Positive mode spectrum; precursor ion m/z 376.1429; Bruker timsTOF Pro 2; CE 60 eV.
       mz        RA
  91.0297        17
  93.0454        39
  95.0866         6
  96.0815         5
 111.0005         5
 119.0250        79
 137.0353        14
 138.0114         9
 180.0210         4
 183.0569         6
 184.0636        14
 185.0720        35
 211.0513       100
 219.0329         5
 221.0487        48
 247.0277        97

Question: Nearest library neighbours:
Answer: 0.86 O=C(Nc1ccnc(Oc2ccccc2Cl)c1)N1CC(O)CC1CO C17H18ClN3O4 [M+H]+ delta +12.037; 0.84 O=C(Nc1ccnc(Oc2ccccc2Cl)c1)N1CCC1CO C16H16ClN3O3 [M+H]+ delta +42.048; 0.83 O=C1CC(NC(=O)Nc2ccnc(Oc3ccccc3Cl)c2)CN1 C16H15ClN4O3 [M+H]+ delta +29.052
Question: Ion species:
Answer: [M+H]+
Question: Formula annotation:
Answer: C19H22ClN3O3
Question: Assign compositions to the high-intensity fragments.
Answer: 247.0277 C12H8ClN2O2+, 221.0487 C11H10ClN2O+, 93.0454 C5H5N2+
Question: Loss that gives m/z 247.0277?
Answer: C7H15NO
Question: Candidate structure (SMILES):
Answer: CCC1(CO)CCCN1C(=O)Nc1ccnc(Oc2ccccc2Cl)c1
